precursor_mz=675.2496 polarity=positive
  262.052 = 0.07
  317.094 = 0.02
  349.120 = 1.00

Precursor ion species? [2M+Na]+
Molecular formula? C15H22N2O4S
Instrument: Bruker timsTOF Pro 2
Which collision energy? 40 eV
CCS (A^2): 262.2
